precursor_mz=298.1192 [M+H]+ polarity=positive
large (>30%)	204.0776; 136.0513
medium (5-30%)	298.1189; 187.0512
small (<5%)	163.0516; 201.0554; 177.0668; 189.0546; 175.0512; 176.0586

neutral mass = 297.1113
candidate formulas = C16H15N3O3 (+2.0 ppm), C14H17F2N3S (+2.7 ppm), C14H12FN7 (-6.4 ppm), C11H24ClN3S2 (+6.4 ppm), C11H21FNO5P (-7.5 ppm); 32 CHNOPSFCl formulas within 10 ppm
formula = C16H15N3O3
rdbe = 11
smiles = Cn1cc(NC(=O)c2occc2COc2ccccc2)cn1
name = N-(1-methyl-1H-pyrazol-4-yl)-3-(phenoxymethyl)furan-2-carboxamide
instrument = Bruker timsTOF Pro 2
collision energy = 20 eV
ccs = 173.1
